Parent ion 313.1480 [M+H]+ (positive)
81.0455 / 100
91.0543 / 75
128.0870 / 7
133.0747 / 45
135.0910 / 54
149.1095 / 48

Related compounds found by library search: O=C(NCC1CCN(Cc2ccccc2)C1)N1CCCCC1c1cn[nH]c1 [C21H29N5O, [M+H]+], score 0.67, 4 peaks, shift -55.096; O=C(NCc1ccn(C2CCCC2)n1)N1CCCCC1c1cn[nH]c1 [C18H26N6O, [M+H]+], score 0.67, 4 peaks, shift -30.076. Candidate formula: C17H20N4S. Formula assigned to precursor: C17H21N4S+. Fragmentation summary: 135.0910 C8H11N2+, 133.0747 C8H9N2+, 91.0543 C7H7+, 81.0455 C4H5N2+. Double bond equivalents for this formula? 10. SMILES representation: c1ccc2sc(CN3CCC(Cc4c[nH]cn4)CC3)nc2c1. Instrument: Bruker timsTOF Pro 2. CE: 60 eV. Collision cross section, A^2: 167.9.
